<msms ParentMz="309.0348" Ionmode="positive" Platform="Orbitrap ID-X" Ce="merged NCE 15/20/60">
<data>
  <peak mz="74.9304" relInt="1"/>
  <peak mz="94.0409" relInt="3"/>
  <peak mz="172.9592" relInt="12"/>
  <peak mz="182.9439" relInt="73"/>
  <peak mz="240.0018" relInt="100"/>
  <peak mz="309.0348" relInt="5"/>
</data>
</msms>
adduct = [M+H]+
neutral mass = 308.0273
precursor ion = C12H14BrN4O+
formula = C12H13BrN4O
groups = amide; benzene ring; aryl bromide
name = 3-Bromo-N-(2-[1,2,4]triazol-1-yl-propyl)-benzamide
smiles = n1cnn(C(C)CNC(=O)c2cccc(Br)c2)c1
